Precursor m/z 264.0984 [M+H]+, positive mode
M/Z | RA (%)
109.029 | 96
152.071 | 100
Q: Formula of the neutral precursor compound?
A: C12H13N3O4
Q: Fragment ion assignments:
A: 152.071 C8H10NO2+; 109.029 C6H5O2+
Q: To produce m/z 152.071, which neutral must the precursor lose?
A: C4H4N2O2
Q: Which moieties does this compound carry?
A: carboxylic acid; amide; furan; imidazole
Q: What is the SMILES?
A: c1c(C(=O)O)ncn1CCNC(=O)c1cc(C)co1
Q: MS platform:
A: Bruker timsTOF Pro 2
Q: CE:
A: stepped 20/40/60 eV
Q: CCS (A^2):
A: 161.1
